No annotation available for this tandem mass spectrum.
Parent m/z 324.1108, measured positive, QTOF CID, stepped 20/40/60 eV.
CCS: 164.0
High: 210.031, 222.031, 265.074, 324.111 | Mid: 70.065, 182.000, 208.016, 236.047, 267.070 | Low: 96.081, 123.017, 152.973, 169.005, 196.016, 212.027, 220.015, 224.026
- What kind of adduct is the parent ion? [M+H]+
- Monoisotopic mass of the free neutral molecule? 323.1028
- Elemental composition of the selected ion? C11H17F3N5OS+
- Assigned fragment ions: 265.074 C9H12F3N4S+, 222.031 C7H7F3N3S+, 210.031 C6H7F3N3S+, 182.000 C4H3F3N3S+, 70.065 C4H8N+
- State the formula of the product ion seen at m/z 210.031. C6H7F3N3S+
- If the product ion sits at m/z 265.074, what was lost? C2H5NO
- Identify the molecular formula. C11H16F3N5OS
- Equivalents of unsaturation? 5
- Substructure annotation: amide, tertiary amine, aniline nitrogen, trifluoromethyl
- Which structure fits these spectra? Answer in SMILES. C(=O)(CN1CCCN(c2nnc(C(F)(F)F)s2)CC1)NC
